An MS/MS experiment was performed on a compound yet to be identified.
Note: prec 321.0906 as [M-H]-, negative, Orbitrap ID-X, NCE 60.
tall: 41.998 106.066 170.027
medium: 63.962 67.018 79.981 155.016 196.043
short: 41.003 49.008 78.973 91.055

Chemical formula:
C15H18N2O4S
Please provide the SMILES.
Cc1ccc(S(=O)(=O)NCCCNC(=O)c2ccco2)cc1
